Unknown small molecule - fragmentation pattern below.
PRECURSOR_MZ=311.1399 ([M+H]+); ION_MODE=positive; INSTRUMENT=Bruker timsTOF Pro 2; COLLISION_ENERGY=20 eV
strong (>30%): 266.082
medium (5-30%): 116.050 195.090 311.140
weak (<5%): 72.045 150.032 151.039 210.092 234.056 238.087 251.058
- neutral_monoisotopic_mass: 310.1317
- Give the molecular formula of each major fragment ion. 266.082 C16H12NO3+, 116.050 C8H6N+
- From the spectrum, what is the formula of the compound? C18H18N2O3
- Enter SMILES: COc1cccc(C(=O)N(C)C)c1OCc1ccccc1C#N
